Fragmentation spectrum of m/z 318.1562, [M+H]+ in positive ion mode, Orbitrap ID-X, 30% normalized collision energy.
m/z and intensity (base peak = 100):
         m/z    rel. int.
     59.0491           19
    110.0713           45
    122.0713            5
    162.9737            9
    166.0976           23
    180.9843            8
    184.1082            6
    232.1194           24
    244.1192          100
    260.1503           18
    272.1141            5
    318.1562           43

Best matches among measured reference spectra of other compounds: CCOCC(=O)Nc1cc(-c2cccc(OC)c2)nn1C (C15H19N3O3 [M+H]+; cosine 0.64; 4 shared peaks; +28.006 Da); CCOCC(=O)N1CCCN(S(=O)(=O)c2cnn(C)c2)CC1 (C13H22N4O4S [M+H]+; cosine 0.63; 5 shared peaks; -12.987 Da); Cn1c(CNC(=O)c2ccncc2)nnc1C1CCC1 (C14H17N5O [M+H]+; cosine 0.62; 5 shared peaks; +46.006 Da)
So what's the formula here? C15H19N5O3
Which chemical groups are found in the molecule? amide, pyrazole, pyrimidine
Any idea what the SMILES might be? CCOCC(=O)Nc1cc(C)nn1-c1nc(=O)c2c([nH]1)CCC2
